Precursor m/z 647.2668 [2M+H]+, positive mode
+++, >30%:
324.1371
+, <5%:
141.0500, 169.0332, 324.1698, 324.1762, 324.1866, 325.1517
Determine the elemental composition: C15H21N3O3S. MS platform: Bruker timsTOF Pro 2. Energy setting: 20/40/60 eV combined. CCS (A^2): 261.6.
